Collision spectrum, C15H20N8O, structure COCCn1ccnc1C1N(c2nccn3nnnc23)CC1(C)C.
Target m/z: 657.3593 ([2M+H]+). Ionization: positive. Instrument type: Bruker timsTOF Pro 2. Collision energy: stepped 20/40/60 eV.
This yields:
abundant, >30%: 181.1340 [C10H17N2O+],329.1833 [C15H21N8O+]
less abundant, 5-30%: 123.0925 [C7H11N2+],301.1779
low abundance, <5%: 121.0514,127.0856 [C6H11N2O+],175.0972,179.1195 [C10H15N2O+]
